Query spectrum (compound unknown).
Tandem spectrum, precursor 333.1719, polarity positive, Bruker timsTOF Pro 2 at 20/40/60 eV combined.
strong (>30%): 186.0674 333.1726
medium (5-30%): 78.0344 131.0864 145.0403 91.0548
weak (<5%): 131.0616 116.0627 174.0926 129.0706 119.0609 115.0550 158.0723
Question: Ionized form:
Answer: [M+H]+
Question: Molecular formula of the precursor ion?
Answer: C20H21N4O+
Question: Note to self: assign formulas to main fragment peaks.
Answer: 186.0674 C10H8N3O+, 145.0403 C8H5N2O+, 131.0864 C10H11+, 91.0548 C7H7+, 78.0344 C5H4N+
Question: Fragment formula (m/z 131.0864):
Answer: C10H11+
Question: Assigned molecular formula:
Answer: C20H20N4O
Question: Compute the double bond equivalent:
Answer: 13
Question: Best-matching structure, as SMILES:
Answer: Cc1c(C(=O)N2Cc3ccccc3CC2C)cnn1-c1ccccn1
